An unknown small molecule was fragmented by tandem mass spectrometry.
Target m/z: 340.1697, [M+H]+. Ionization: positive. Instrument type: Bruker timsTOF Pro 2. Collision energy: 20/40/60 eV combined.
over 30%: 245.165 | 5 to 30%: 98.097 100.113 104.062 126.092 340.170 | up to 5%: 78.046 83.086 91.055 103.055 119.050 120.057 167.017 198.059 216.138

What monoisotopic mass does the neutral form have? 339.1617
State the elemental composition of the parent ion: C16H26N3O3S+
Which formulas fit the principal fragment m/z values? 245.165 C15H21N2O+, 126.092 C7H12NO+, 104.062 C8H8+, 100.113 C6H14N+, 98.097 C6H12N+, 83.086 C6H11+
Which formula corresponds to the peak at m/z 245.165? C15H21N2O+
Which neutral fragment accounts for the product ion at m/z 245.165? CH5NO2S
Which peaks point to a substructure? 91.055 = benzyl/tropylium
From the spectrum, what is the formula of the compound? C16H25N3O3S
What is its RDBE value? 6
What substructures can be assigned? sulfonamide; urea; benzene ring
Annotation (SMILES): CNS(=O)(=O)Cc1ccc(CNC(=O)N2CCCCCC2)cc1
